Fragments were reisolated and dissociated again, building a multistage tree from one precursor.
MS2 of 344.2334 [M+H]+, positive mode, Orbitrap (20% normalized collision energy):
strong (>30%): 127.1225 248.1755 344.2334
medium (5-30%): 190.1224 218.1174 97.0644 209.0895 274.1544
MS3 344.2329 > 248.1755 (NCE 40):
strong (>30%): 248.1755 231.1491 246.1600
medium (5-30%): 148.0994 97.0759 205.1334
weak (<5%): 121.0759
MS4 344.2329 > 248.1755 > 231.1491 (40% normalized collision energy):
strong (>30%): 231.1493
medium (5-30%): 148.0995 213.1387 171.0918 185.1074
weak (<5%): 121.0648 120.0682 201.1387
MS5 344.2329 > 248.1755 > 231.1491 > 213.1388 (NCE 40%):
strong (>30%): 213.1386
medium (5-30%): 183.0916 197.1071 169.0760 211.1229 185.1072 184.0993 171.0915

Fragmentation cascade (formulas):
C20H30N3O2+ -(C6H8O)-> C14H22N3O+ -(H3N)-> C14H19N2O+ -(H2O)-> C14H17N2+
What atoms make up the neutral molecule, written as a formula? C20H29N3O2. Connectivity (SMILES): CC1(C)CC1C(=O)N1CCC(c2nccc(C3CCOCC3)n2)CC1.
